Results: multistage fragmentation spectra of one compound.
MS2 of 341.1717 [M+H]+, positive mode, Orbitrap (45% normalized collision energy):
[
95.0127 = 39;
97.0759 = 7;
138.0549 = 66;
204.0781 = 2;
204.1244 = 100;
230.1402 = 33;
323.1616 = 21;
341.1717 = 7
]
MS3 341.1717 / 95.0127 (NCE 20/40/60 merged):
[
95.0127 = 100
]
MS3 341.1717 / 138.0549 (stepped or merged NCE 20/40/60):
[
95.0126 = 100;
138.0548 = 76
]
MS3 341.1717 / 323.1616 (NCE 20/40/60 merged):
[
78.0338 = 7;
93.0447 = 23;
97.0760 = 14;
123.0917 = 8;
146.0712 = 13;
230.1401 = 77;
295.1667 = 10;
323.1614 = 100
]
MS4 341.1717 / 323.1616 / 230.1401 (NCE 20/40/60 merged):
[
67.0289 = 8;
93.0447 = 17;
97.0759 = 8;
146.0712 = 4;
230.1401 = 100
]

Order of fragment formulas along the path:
C17H21N6O2+, minus C12H18N6 gives C5H3O2+
C17H21N6O2+, minus C10H13N5 gives C7H8NO2+
C17H21N6O2+, minus H2O gives C17H19N6O+, minus C5H3NO gives C12H16N5+
Formula: C17H20N6O2
Smiles: Cc1cc(C)n(-c2cc(NCCNC(=O)c3ccco3)nc(C)n2)n1
